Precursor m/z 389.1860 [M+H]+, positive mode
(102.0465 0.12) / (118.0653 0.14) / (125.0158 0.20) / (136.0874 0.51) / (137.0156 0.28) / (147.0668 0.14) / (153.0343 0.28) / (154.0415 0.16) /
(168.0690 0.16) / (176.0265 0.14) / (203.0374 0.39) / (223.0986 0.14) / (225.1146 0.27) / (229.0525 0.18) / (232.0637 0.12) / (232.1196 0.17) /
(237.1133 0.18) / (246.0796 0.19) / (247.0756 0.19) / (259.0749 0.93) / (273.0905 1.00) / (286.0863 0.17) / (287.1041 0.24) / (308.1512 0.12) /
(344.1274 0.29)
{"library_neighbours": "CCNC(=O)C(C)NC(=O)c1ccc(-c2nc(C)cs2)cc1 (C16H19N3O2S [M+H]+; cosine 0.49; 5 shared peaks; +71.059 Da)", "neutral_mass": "388.1778", "formula": "C19H25ClN6O", "fragments": "344.1274 C17H19ClN5O+, 273.0905 C14H14ClN4+, 259.0749 C13H12ClN4+, 137.0156 C8H6Cl+, 136.0874 C7H10N3+", "diagnostic_ions": "125.0158 = chlorobenzyl", "groups": "lactam, tertiary amine, benzene ring, piperazine, pyrimidine, aryl chloride", "smiles": "N(C)(C)C(CNc1cc(N2CCN(C)C(=O)C2)ncn1)c1ccc(Cl)cc1", "instrument": "Bruker timsTOF Pro 2", "collision_energy": "60 eV", "ccs": "202.5"}
